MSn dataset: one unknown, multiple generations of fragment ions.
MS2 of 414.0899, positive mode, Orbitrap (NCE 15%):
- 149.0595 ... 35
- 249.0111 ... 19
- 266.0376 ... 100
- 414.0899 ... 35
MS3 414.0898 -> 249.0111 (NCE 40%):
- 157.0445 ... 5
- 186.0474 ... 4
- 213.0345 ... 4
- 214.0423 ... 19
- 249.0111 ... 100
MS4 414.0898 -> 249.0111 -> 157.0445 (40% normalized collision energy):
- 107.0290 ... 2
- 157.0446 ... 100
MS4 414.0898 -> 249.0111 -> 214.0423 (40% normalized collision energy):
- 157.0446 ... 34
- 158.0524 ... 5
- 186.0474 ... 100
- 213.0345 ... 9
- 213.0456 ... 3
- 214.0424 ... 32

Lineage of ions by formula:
C22H18ClFNO4+ -(C9H11NO2)-> C13H7ClFO2+ -(C2HClO2)-> C11H6F+
C22H18ClFNO4+ -(C9H11NO2)-> C13H7ClFO2+ -(Cl)-> C13H7FO2+
adduct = [M+H]+
formula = C22H17ClFNO4
smiles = CC(NC(=O)c1cc(Cl)ccc1Oc1ccc(F)cc1)c1ccc(C(=O)O)cc1
